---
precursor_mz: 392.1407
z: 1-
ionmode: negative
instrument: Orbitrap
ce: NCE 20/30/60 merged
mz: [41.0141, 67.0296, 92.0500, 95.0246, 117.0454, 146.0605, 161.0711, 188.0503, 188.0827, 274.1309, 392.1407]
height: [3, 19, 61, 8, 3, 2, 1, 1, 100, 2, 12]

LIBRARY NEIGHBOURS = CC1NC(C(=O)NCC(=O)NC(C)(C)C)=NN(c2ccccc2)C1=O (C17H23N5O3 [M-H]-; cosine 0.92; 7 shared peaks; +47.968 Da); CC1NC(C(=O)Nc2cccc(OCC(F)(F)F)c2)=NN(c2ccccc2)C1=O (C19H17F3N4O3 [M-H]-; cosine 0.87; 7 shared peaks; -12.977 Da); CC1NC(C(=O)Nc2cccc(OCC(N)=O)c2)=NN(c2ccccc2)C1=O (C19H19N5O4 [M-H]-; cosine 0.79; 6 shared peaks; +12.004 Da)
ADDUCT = [M-H]-
FORMULA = C17H23N5O4S
FRAGMENTS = 188.0827 C10H10N3O-; 92.0500 C6H6N-; 67.0296 C3H3N2-
RDBE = 9
SMILES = CC1N=C(C(=O)NCCN2CCS(=O)(=O)CC2)NN(c2ccccc2)C1=O
